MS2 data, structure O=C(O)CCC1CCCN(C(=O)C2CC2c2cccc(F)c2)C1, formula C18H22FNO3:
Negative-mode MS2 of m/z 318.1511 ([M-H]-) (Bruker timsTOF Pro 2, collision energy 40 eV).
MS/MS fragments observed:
95.031 706 C6H4F-
108.057 126 C7H8O-
109.045 394 C7H6F-
115.055 210 C9H7-
135.062 999 C9H8F-
161.040 450 C10H6FO-
162.051 85
178.125 97
201.034 60
246.133 53 C15H17FNO-
318.150 150 C18H21FNO3-
CCS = 178.1
